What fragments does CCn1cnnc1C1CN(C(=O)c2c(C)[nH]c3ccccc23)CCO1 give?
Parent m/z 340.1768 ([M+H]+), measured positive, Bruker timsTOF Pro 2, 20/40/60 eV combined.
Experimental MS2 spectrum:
+++ (>30%): [158.061	183.125]
++ (5-30%): [86.060	98.072	103.055	112.088	130.066	340.178]
+ (<5%): [72.044	84.056	110.072	128.082]
